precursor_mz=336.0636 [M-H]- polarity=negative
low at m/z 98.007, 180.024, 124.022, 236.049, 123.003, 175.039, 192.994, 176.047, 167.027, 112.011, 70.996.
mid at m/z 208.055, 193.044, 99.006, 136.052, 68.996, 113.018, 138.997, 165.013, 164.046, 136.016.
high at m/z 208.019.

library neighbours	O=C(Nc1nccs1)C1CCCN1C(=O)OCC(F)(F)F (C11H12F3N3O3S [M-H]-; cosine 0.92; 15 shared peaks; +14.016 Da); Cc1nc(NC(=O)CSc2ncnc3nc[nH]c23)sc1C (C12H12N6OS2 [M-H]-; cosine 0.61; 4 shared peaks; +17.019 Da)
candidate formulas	C12H14F3N3O3S (+0.2 ppm), C8H20ClN3O7S (-0.5 ppm), C14H18ClF2NO2S (-1.8 ppm), C11H13F2N3O7 (-3.8 ppm), C9H16ClN7O3S (-4.5 ppm); 94 CHNOPSFCl formulas within 10 ppm
formula	C12H14F3N3O3S
fragments	208.055 C9H10N3OS-, 208.019 C8H6N3O2S-, 193.044 C9H9N2OS-
smiles	Cc1csc(NC(=O)C2CCCN2C(=O)OCC(F)(F)F)n1
instrument	Bruker timsTOF Pro 2
collision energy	40 eV
ccs	172.1
